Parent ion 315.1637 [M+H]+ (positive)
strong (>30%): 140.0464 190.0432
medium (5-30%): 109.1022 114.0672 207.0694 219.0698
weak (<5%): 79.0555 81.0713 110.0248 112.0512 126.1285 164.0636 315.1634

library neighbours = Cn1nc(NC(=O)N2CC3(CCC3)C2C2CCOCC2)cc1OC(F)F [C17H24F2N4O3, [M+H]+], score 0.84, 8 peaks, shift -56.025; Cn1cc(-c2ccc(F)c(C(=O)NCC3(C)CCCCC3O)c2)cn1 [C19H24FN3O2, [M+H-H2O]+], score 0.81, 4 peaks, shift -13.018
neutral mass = 314.1554
formula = C14H20F2N4O2
smiles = Cn1nc(NC(=O)NCC2(C3CC3)CCC2)cc1OC(F)F
instrument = Bruker timsTOF Pro 2
collision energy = stepped 20/40/60 eV
ccs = 262.1
